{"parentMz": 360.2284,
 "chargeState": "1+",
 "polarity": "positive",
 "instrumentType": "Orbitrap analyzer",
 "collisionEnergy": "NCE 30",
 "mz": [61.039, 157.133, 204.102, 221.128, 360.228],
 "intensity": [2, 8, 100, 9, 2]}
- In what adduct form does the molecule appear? [M+H]+
- Neutral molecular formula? C20H29N3O3
- Structure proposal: CCOc1ccc(N2CC(NC(=O)NC3CCCCC3C)CC2=O)cc1
